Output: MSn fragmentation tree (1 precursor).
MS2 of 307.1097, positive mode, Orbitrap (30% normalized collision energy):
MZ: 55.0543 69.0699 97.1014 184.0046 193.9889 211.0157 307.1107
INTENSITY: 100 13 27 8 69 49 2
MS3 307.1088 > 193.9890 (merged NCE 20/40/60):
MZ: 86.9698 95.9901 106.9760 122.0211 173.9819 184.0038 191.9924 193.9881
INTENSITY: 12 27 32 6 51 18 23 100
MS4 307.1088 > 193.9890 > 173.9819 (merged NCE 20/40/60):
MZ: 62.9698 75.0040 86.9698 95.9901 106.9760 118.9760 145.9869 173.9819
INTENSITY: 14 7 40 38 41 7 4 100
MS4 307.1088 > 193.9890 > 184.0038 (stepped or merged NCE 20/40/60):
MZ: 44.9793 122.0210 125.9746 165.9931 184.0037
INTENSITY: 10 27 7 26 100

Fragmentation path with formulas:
C13H18F3N2OS+ -(C7H15N)-> C6H3F3NOS+ -(FH)-> C6H2F2NOS+
How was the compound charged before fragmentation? [M+H]+
From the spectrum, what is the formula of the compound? C13H17F3N2OS
Putative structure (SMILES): CCC1(CNC(=O)Cc2nc(C(F)(F)F)cs2)CCC1
